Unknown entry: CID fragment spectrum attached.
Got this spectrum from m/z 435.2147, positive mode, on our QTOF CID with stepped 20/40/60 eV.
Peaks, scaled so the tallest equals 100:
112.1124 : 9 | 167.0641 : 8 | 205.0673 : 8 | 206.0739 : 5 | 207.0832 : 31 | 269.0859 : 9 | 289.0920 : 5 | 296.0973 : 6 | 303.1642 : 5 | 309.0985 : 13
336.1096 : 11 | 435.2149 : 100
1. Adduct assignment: [M+H]+
2. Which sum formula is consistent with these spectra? C21H28F2N6S
3. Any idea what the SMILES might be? Cc1sc2nc(CN3CCC(C)CC3)nc(N(C)Cc3nccn3C(F)F)c2c1C
